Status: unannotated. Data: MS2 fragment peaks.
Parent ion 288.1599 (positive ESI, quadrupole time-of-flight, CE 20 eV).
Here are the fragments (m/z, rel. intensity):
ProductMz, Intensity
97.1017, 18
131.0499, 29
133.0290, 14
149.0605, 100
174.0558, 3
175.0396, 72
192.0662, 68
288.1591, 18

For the [M+H]+ case the neutral comes to 288.1599 - 1.0073 = 287.1526 Da.
For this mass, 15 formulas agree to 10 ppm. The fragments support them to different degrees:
C10H21N7OS -0.7 ppm, 86%
C8H23FN5O3P +1.3 ppm, 95%
C17H21NO3 +1.7 ppm, 100%
C7H19F2N7O3 +3.1 ppm, 86%
C12H22ClN5O +4.7 ppm, 90%
Note: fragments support C17H21NO3 best. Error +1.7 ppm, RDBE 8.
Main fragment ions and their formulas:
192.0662 C10H10NO3+, loss of C7H12
175.0396 C10H7O3+, loss of C7H15N
174.0558 C10H8NO2+, loss of C7H14O
149.0605 C9H9O2+, loss of C8H13NO
133.0290 C8H5O2+, loss of C9H17NO
131.0499 C9H7O+, loss of C8H15NO2
97.1017 C7H13+, loss of C10H9NO3
Fragment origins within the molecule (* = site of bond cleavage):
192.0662 *NC(=O)CC1OC(=O)c2ccccc21
175.0396 *C(=O)CC1OC(=O)c2ccccc21
149.0605 *CC1OC(=O)c2ccccc21
133.0290 *C1OC(=O)c2ccccc21
So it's c1cccc2c1C(CC(=O)NC1CCCCCC1)OC2=O, which fits C17H21NO3.
